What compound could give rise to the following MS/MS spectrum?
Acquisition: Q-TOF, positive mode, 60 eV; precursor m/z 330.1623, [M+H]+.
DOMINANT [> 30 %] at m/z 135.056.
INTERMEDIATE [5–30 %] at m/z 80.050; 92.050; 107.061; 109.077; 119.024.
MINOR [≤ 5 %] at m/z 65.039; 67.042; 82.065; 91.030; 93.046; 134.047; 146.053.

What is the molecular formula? C18H20FN3O2. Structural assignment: c1(NC(=O)NCC2CCOC2c2ccc(F)cc2)ccc(C)nc1. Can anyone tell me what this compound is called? 3-{[(2R,3S)-2-(4-fluorophenyl)oxolan-3-yl]methyl}-1-(6-methylpyridin-3-yl)urea.
